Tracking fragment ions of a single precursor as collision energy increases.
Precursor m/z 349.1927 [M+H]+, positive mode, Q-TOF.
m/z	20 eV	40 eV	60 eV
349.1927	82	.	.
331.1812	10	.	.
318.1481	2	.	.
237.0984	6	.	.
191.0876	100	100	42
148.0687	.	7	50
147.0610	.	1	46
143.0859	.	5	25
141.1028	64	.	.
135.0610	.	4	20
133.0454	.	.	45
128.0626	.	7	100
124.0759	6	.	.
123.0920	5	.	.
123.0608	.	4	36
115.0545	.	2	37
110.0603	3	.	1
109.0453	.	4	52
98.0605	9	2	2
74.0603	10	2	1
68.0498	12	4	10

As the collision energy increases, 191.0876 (C12H12FO+) gives way to 128.0626 (C10H8+) as the dominant ion.
- What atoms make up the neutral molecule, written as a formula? C19H25FN2O3
- Annotation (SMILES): CNC(=O)CC1CN(C(=O)c2ccc(F)c(CC=C(C)C)c2)CC1O
